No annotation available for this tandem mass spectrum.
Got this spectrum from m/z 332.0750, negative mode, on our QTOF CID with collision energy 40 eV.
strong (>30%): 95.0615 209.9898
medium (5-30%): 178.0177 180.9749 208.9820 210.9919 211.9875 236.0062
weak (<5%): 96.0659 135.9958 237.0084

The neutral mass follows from [M-H]- as 332.0750 + 1.0073 = 333.0823 Da.
Accurate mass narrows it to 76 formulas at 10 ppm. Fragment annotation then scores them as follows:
C11H17FN5O2PS -0.6 ppm, 99%
C10H13F2N7O2S +1.0 ppm, 99%
C12H17ClFN5OS -1.1 ppm, 95%
C12H19N3O4S2 +1.7 ppm, 95%
C15H16ClN5S +2.3 ppm, 99%
Candidate C15H16ClN5S preferred (+2.3 ppm, RDBE 10); candidates such as C10H13F2N7O2S achieve the same coverage only with more heteroatom kinds.
Consistent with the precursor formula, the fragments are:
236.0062 C10H7ClN3S-, loss of C5H8N2
209.9898 C8H5ClN3S-, loss of C7H10N2
208.9820 C8H4ClN3S-, loss of C7H11N2
178.0177 C8H5ClN3-, loss of C7H10N2S
95.0615 C5H7N2-, loss of C10H8ClN3S
Assigned: 3-(4-chlorophenyl)-5-{[2-(3,5-dimethyl-1H-pyrazol-1-yl)ethyl]sulfanyl}-4H-1,2,4-triazole / C15H16ClN5S / Cc1cc(C)n(CCSc2nnc(-c3ccc(Cl)cc3)[nH]2)n1
